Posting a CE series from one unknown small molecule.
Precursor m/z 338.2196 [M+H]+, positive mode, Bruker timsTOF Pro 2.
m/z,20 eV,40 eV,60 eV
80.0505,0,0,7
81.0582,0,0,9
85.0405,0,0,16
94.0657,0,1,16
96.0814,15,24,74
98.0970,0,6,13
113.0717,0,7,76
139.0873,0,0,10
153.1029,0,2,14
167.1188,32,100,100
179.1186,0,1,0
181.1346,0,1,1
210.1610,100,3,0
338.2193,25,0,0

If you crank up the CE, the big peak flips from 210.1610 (C11H20N3O+) to 167.1188 (C9H15N2O+).
1. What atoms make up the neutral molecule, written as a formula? C16H27N5O3
2. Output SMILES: C1CN(CC)C(=O)N1C1CCN(Cc2nc(CCOC)no2)CC1
